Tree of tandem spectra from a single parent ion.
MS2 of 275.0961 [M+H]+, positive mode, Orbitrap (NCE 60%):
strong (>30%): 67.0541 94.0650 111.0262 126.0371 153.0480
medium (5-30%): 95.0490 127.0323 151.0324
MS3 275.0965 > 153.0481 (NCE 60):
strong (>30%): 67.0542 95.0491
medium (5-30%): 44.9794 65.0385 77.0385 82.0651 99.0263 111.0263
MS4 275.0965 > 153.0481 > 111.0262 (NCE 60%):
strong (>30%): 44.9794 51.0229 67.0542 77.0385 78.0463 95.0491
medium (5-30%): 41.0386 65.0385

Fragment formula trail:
C13H15N4OS+ -(C6H6N2O)-> C7H9N2S+ -(CH2N2)-> C6H7S+
FORMULA: C13H14N4OS
SMILES: Nc1nc2c(s1)CC(NC(=O)c1ccncc1)CC2
